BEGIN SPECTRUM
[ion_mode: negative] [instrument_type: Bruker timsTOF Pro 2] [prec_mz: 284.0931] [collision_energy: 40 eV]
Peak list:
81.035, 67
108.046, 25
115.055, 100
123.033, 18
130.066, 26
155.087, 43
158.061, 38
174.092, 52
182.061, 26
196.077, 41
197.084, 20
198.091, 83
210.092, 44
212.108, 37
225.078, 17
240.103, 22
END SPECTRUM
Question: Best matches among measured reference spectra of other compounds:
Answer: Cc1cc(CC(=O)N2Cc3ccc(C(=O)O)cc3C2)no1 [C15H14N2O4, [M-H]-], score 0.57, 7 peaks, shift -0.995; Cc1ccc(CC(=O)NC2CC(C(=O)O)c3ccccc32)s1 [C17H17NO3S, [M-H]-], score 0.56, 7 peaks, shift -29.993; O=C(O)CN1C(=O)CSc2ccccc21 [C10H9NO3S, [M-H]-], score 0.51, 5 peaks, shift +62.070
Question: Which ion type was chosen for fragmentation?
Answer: [M-H]-
Question: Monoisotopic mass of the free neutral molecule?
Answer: 285.1001
Question: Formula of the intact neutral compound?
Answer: C16H15NO4
Question: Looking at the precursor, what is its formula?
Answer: C16H14NO4-
Question: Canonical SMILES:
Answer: Cc1occc1C(=O)N1Cc2ccccc2CC1C(=O)O
